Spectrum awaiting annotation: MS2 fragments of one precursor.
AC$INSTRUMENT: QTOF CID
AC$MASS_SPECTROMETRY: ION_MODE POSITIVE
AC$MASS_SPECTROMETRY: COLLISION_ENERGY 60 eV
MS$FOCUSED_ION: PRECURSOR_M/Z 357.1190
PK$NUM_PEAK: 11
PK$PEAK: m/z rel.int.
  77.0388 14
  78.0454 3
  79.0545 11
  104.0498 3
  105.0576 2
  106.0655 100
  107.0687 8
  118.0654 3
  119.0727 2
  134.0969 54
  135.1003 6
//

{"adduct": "[M+H]+", "precursor_ion": "C18H18FN4OS+", "formula": "C18H17FN4OS", "smiles": "CCN(Cc1nnc(C(=O)Nc2ccc(F)cc2)s1)c1ccccc1"}
